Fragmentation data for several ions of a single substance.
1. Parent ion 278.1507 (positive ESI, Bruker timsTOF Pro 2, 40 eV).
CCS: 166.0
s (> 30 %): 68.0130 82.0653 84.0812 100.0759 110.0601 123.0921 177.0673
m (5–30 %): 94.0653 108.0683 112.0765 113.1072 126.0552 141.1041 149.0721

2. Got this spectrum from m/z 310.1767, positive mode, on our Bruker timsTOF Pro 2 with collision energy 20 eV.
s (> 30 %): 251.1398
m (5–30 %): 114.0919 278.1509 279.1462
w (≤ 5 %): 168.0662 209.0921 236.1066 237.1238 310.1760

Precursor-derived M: 309.1696 from 278.1507 as [M+H-CH3OH]+; 309.1694 from 310.1767 as [M+H]+.
{"formula": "C15H23N3O4", "fragments": "from the [M+H-CH3OH]+ precursor, 123.0921 C7H11N2+, 110.0601 C6H8NO+, 100.0759 C5H10NO+, 82.0653 C5H8N+, 68.0130 C3H2NO+", "smiles": "CNC(=O)C1(COC)CCCN1C(=O)c1cc(C(C)C)no1"}
